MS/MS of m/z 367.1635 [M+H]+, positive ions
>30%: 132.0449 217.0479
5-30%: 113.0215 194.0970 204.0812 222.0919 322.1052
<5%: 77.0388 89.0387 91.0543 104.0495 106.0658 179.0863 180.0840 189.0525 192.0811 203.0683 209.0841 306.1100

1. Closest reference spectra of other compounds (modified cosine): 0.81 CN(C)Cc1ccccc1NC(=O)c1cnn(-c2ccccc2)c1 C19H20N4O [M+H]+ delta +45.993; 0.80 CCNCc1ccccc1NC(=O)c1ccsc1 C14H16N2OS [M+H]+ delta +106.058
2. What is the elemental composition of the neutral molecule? C19H21F3N2O2
3. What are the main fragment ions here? 217.0479 C10H8F3O2+; 132.0449 C8H6NO+; 113.0215 C3H4F3O+
4. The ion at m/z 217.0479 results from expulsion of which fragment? C9H14N2
5. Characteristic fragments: 91.0543 = benzyl/tropylium
6. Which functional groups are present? amide, tertiary amine, benzene ring, trifluoromethyl
7. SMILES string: CN(C)Cc1ccccc1NC(=O)c1ccc(COCC(F)(F)F)cc1
8. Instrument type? Bruker timsTOF Pro 2
9. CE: 40 eV
10. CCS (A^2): 190.9
